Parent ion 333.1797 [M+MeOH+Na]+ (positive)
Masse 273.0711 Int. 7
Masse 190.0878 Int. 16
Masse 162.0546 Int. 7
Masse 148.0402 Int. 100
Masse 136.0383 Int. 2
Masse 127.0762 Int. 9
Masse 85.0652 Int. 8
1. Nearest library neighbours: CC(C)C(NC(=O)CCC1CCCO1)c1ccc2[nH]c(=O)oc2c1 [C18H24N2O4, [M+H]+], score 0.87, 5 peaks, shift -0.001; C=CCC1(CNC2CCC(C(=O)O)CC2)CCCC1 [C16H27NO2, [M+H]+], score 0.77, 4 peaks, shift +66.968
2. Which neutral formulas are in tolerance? C13H27O4P (-1.6 ppm), C8H22N8OS (+1.9 ppm), C15H22N2O3 (+4.4 ppm), C8H19FN8O2 (+9.9 ppm); 13 CHNOPSFCl formulas within 10 ppm
3. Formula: C15H22N2O3
4. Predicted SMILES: CCc1occc1C(=O)N1CCNC(=O)C1CC(C)C
5. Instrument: Bruker timsTOF Pro 2
6. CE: 40 eV
7. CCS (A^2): 187.3
